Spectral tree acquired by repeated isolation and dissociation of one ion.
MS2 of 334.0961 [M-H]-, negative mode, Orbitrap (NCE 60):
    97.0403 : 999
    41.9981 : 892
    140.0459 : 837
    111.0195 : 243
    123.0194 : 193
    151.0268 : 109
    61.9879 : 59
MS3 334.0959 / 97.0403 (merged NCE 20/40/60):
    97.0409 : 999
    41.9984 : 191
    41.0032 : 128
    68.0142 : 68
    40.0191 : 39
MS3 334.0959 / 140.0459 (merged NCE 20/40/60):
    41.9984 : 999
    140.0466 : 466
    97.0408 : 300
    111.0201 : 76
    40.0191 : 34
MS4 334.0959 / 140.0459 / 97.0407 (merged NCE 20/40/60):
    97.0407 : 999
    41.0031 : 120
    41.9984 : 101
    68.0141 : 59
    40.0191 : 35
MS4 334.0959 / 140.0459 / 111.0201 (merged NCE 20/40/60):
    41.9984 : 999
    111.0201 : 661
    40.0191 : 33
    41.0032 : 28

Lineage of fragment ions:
C16H17ClN3O3-, minus C12H12ClNO2 gives C4H5N2O-
C16H17ClN3O3-, minus C11H11ClO gives C5H6N3O2-, minus CHNO gives C4H5N2O-
C16H17ClN3O3-, minus C11H11ClO gives C5H6N3O2-, minus CH3N gives C4H3N2O2-
Formula	C16H18ClN3O3
Smiles	CCCC(C(=O)NCc1cc(=O)[nH]c(=O)[nH]1)c1ccc(Cl)cc1
